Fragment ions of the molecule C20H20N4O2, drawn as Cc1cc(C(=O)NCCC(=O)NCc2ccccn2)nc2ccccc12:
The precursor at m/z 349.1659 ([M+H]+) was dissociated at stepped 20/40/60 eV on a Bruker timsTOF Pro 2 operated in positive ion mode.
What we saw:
Moderate: 92.050 [C6H6N+], 170.062 [C11H8NO+], 187.087 [C11H11N2O+], 331.156 [C20H19N4O+] | Major: 142.066 [C10H8N+], 199.087 [C12H11N2O+], 241.098 [C14H13N2O2+], 349.167 [C20H21N4O2+]
Ion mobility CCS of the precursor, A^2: 184.8
